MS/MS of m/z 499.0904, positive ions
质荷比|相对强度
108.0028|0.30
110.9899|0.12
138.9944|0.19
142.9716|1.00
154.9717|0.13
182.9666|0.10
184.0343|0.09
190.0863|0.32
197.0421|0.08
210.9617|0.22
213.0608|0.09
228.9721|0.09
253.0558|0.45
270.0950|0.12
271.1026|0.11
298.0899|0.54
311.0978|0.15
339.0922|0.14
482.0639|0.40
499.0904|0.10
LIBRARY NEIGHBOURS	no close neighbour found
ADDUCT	[M+H]+
CANDIDATE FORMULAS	C25H23ClN2O3S2 (-1.5 ppm), C16H23ClN4O10S (+1.6 ppm), C23H23Cl2F2N2O2P (-2.2 ppm), C26H18F3O5P (-2.6 ppm), C24H22Cl2F2O5 (+3.8 ppm); 287 CHNOPSFCl formulas within 5 ppm
FORMULA	C25H23ClN2O3S2
FRAGMENTS	482.0639 C25H21ClNO3S2+; 298.0899 C17H16NO2S+; 210.9617 C9H4ClO2S+; 142.9716 C6H4ClS+; 108.0028 C6H4S+
CLASS	Morpholines
NAME	GNE-140
SMILES	O=C1NC(c2ccc(N3CCOCC3)cc2)(c2ccsc2)CC(O)=C1Sc1ccccc1Cl
INSTRUMENT	Orbitrap ID-X, MSn scans merged into one pseudo-MS2
COLLISION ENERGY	merged NCE 20/30/40/60
